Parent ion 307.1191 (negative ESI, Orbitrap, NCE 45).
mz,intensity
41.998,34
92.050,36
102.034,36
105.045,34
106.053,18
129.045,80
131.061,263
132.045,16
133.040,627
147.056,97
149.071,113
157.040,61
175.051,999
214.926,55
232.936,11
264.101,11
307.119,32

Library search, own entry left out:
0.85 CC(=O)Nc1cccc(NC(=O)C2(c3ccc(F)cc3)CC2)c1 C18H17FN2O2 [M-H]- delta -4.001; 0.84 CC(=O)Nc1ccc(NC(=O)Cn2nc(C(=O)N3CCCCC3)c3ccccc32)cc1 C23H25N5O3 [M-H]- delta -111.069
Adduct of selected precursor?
[M-H]-
Formula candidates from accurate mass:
C12H17ClN8 (-0.3 ppm), C14H20ClF3N2 (-1.1 ppm), C17H16N4O2 (-3.1 ppm), C10H21F4N2O2P (-4.2 ppm); 19 CHNOPSFCl formulas within 5 ppm
Elemental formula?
C17H16N4O2
Functional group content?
amide; benzene ring; imidazole
2D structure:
c12cccc(C(=O)Nc3ccc(NC(C)=O)cc3)c1n(C)cn2
